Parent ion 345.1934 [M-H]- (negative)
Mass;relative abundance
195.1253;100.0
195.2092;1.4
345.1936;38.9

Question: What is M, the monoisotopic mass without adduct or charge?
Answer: 346.2005
Question: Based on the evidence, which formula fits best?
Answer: C18H26N4O3
Question: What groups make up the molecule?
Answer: amide, morpholine, furan
Question: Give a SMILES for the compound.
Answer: Cc1oc(C)cc1C(C)C(=O)N1CCOC(c2nc(CCC)n[nH]2)C1
Question: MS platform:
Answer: Bruker timsTOF Pro 2
Question: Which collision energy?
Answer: 20 eV
Question: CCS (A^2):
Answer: 189.4
